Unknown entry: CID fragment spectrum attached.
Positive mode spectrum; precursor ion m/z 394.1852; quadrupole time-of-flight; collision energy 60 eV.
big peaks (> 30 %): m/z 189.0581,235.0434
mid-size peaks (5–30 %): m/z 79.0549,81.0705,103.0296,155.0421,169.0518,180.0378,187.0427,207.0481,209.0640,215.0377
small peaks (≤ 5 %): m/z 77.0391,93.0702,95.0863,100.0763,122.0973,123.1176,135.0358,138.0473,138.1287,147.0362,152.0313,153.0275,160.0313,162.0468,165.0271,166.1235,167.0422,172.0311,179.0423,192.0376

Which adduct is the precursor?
[M+H]+
Q: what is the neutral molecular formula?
C19H22F3N5O
Functional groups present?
urea; pyridine; pyrrolidine; pyrazole; trifluoromethyl
Resolved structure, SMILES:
n1(-c2ncccc2C(F)(F)F)ccc(NC(=O)N2CCCC2C2CCCC2)n1
